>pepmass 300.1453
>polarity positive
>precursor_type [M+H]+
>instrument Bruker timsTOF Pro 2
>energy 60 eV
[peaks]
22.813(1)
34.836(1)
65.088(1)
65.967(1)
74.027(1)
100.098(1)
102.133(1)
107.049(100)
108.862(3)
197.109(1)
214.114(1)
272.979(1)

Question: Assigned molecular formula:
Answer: C15H17N5O2
Question: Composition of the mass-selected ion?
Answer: C15H18N5O2+
Question: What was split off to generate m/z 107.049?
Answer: C8H11N5O
Question: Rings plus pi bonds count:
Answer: 10
Question: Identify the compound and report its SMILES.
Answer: c1cc(OCCC)ccc1Cn1nnc2c(cnn2C)c1=O
Question: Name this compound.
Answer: 7-methyl-3-[(4-propoxyphenyl)methyl]-3H,4H,7H-pyrazolo[3,4-d][1,2,3]triazin-4-one
